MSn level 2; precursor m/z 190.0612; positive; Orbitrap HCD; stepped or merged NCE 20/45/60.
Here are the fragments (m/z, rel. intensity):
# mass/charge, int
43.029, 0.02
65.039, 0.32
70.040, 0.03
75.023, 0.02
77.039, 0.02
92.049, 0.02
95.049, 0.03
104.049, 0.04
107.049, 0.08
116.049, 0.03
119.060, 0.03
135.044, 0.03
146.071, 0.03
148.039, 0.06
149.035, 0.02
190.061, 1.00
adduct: [M+H]+
formula: C9H7N3O2
smiles: c1nncn1-c1ccc(C(=O)O)cc1
